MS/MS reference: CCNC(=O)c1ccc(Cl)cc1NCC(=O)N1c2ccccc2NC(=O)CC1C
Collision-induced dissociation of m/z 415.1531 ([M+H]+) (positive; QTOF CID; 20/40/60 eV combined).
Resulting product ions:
small, below 5%:
118.066 [C8H8N+] / 119.062 / 158.048 / 172.064 / 173.071 [C10H9N2O+] / 177.103 [C10H13N2O+] / 187.088 / 284.059 [C15H11ClN3O+] / 342.102 [C18H17ClN3O2+]
medium, 5-30%:
145.077 / 147.056 / 159.093 / 166.006 [C8H5ClNO+] / 185.035 [C10H5N2O2+] / 200.059 / 211.064 [C10H12ClN2O+] / 344.117 [C18H19ClN3O2+] / 415.155 [C21H24ClN4O3+]
large, above 30% of base peak:
215.083 / 370.097 [C19H17ClN3O3+]
